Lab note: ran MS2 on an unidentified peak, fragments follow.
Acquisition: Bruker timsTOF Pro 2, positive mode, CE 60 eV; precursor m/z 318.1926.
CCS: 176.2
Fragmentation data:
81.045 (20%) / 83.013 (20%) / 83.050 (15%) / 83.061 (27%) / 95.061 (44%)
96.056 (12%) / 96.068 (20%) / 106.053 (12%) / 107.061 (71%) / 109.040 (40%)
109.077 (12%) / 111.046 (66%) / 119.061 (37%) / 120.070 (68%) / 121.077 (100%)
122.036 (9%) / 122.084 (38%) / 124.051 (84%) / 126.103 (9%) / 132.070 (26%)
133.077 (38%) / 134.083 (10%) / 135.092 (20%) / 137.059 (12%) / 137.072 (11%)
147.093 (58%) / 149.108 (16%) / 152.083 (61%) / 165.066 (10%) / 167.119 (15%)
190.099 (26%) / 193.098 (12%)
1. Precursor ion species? [M+H]+
2. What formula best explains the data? C16H23N5O2
3. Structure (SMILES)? CCc1cc(NC(=O)C2CCCOC2c2nccn2C)n(C)n1
